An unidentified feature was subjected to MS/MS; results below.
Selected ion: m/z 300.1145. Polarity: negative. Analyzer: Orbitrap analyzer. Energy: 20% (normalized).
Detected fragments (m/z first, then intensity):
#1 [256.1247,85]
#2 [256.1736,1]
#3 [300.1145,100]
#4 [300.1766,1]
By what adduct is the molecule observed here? [M-H]-. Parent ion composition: C16H15FN3O2-. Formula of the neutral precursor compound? C16H16FN3O2. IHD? 10. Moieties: carboxylic acid, benzene ring, piperidine, aryl fluoride. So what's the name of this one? 1-[6-(4-fluorophenyl)pyridazin-3-yl]piperidine-3-carboxylic acid. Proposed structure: O=C(O)C1CCCN(c2ccc(-c3ccc(F)cc3)nn2)C1.
